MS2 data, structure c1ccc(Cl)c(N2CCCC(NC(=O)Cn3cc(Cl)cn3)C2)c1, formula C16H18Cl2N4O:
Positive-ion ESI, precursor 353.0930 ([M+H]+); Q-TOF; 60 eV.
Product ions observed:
111.0002 396
115.0065 246
130.0656 242
138.0111 999
140.0267 334
152.0269 332
166.0427 345
194.0736 340
